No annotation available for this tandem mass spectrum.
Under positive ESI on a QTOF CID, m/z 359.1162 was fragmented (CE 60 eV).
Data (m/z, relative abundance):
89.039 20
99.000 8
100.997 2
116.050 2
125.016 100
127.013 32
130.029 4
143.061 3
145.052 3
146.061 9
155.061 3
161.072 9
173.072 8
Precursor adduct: [M+H]+. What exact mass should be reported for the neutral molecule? 358.1084. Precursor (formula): C19H20ClN2O3+. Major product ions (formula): 161.072 C9H9N2O+, 125.016 C7H6Cl+, 89.039 C7H5+. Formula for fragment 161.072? C9H9N2O+. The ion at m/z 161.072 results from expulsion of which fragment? C10H11ClO2. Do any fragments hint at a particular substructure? 125.016 = chlorobenzyl. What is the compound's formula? C19H19ClN2O3. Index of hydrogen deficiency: 11. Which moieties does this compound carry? alcohol; benzene ring; aryl chloride. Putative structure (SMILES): Cc1nn(CC(O)COCc2ccccc2Cl)c(=O)c2ccccc12.
